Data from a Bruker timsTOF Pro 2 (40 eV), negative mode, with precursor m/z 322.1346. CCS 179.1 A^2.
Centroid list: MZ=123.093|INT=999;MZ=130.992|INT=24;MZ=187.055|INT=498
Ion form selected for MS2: [M-H]-
Give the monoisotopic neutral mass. 323.1416
Formula: C14H21N5O2S
What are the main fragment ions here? 187.055 C7H11N2O2S-; 123.093 C7H11N2-
Identify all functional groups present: sulfonamide, pyrazole
Give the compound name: 1-tert-butyl-N-(3-cyclopropyl-4-methyl-1H-pyrazol-5-yl)-1H-pyrazole-4-sulfonamide
Annotated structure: Cc1c(C2CC2)n[nH]c1NS(=O)(=O)c1cnn(C(C)(C)C)c1
